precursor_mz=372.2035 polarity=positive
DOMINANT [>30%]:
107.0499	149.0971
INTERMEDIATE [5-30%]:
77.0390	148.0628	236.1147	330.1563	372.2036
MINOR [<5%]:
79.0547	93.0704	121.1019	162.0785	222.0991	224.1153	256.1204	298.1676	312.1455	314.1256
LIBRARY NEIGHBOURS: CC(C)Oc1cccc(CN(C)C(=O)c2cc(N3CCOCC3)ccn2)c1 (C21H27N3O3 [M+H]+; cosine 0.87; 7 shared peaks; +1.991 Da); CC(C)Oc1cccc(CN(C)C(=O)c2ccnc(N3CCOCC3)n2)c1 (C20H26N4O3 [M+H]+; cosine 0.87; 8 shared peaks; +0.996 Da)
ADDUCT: [M+H]+
NEUTRAL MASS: 371.1957
CANDIDATE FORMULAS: C19H25N5O3 (+1.3 ppm), C18H29NO7 (+4.9 ppm), C13H30ClN5O5 (+7.2 ppm); 50 CHNOPSFCl formulas within 10 ppm
FORMULA: C19H25N5O3
FRAGMENTS: 330.1563 C16H20N5O3+; 149.0971 C10H13O+; 107.0499 C7H7O+
SMILES: O(c1cccc(CN(C)c2ncnc3c2ncn3C(CO)CO)c1)C(C)C
INSTRUMENT: Bruker timsTOF Pro 2
COLLISION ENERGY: 40 eV
CCS: 194.7
